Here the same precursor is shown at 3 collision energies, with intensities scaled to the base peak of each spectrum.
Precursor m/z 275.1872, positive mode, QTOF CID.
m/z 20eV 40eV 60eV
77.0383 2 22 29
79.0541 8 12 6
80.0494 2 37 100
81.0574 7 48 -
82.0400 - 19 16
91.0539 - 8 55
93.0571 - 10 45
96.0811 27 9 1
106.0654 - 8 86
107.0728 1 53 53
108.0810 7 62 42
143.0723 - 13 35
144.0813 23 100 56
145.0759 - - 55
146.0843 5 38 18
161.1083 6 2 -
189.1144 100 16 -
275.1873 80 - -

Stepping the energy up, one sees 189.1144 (C10H13N4+) lose its lead to 80.0494 (C5H6N+).
Q: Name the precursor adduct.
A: [M+H]+
Q: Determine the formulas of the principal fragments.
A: 189.1144 C10H13N4+; 96.0811 C6H10N+; 91.0539 C7H7+; 82.0400 C3H4N3+; 81.0574 C5H7N+; 80.0494 C5H6N+; 79.0541 C6H7+; 77.0383 C6H5+
Q: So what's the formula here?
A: C15H22N4O
Q: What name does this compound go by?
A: 3-({[1-(2-methylphenyl)-1H-1,2,3-triazol-4-yl]methyl}amino)pentan-2-ol
Q: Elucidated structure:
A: CCC(NCc1cn(-c2ccccc2C)nn1)C(C)O
